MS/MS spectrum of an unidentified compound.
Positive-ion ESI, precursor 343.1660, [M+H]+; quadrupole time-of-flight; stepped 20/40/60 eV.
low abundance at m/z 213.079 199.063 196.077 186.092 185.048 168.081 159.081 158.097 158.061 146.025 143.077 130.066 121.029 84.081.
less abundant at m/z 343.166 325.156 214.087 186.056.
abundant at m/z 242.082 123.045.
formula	C19H22N2O4
name	5-ethyl-N-[3-(3-hydroxypiperidine-1-carbonyl)phenyl]furan-2-carboxamide
smiles	CCc1ccc(C(=O)Nc2cccc(C(=O)N3CCCC(O)C3)c2)o1
